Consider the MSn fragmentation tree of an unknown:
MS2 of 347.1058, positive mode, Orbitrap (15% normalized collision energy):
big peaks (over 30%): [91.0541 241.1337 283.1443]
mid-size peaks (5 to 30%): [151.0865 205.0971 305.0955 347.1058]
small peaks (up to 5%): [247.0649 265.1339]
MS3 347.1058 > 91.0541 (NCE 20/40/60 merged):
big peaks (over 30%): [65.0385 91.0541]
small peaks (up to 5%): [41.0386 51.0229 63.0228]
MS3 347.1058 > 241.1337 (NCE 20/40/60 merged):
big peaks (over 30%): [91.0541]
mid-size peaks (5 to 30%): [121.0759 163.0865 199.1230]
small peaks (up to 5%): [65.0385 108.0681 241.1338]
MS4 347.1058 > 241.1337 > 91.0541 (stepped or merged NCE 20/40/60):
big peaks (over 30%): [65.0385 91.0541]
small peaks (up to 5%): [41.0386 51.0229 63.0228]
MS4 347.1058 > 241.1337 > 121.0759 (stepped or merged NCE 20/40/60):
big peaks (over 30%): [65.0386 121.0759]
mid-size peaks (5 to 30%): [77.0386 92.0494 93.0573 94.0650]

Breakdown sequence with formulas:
C17H19N2O4S+ -(C10H12N2O4S)-> C7H7+
ADDUCT: [M+H]+
FORMULA: C17H18N2O4S
SMILES: CC(=O)Nc1cccc(NC(=O)CS(=O)(=O)Cc2ccccc2)c1
